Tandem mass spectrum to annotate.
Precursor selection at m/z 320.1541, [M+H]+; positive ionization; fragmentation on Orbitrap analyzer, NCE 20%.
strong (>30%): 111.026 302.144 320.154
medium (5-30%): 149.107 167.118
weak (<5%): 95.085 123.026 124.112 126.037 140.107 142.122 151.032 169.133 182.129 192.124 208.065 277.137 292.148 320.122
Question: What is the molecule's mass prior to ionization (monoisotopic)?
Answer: 319.1467
Question: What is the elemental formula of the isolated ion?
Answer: C15H22N5OS+
Question: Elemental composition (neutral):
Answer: C15H21N5OS
Question: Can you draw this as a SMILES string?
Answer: OC1CCC2CN(c3nnnn3CCc3cccs3)CC2C1
Question: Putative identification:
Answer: rac-(3aR,5R,7aS)-2-{1-[2-(thiophen-2-yl)ethyl]-1H-1,2,3,4-tetrazol-5-yl}-octahydro-1H-isoindol-5-ol
